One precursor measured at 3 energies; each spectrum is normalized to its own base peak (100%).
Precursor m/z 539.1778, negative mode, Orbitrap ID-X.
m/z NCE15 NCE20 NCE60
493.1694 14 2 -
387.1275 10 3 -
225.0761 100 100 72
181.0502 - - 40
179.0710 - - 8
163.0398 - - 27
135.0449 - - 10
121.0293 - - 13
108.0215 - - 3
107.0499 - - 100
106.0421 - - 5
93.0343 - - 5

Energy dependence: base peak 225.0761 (C11H13O5-) at low CE -> 107.0499 (C7H7O-) at high CE.
adduct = [M+HCOO]-
fragments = 493.1694 C24H29O11-; 225.0761 C11H13O5-; 181.0502 C9H9O4-; 163.0398 C9H7O3-; 135.0449 C8H7O2-; 121.0293 C7H5O2-; 107.0499 C7H7O-
formula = C24H30O11
class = Organooxygen compounds / Carbohydrates and carbohydrate conjugates
name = challenge-204
smiles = CC(O)C(O)(Cc1ccc(O)cc1)C(=O)OCc1ccc(OC2OC(CO)C(O)C(O)C2O)cc1
